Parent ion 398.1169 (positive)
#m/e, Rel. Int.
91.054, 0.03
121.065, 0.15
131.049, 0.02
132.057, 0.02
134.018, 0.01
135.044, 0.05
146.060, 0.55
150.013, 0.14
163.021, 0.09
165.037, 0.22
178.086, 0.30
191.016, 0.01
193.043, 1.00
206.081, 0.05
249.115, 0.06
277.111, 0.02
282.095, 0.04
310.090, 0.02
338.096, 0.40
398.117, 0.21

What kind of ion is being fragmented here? [M+H]+. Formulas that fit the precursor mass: C20H19N3O4S (0.0 ppm), C15H20ClN7O2S (+2.1 ppm), C20H17ClFN5O (-2.4 ppm), C19H24ClNO4S (-4.6 ppm); 84 CHNOPSFCl formulas within 5 ppm. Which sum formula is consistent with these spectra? C20H19N3O4S. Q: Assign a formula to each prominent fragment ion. 338.096 C18H16N3O2S+, 206.081 C11H12NO3+, 193.043 C9H9N2OS+, 178.086 C10H12NO2+, 146.060 C9H8NO+, 121.065 C8H9O+. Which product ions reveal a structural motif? 91.054 = benzyl/tropylium. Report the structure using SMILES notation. COC(=O)C(Cc1ccccc1)NC(=O)c1snnc1-c1ccc(OC)cc1. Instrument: Orbitrap ID-X. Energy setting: NCE 30%.
